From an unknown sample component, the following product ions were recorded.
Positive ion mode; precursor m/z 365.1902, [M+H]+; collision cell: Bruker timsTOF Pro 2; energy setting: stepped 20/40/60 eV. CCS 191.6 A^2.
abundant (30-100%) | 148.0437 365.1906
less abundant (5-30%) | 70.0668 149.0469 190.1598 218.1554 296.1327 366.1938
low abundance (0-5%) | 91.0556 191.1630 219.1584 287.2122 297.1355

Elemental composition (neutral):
C19H28N2O3S
Please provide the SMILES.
CS(=O)(=O)N1CCCC1C(=O)N1CCC(CCc2ccccc2)CC1
